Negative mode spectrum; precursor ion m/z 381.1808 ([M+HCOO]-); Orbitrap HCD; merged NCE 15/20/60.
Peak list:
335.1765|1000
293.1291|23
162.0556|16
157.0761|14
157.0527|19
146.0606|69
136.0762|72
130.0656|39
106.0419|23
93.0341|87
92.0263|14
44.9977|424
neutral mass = 336.1838
precursor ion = C22H25N2O4-
fragments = 335.1765 C21H23N2O2-, 146.0606 C9H8NO-, 136.0762 C8H10NO-, 130.0656 C9H8N-, 93.0341 C6H5O-
neutral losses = CH2O2 (formic acid from the adduct) to 335.1765
formula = C21H24N2O2
rdbe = 11
groups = amide, benzene ring, indole
smiles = CC(C)Oc1cccc(CN(C)C(=O)Cc2c[nH]c3ccccc23)c1
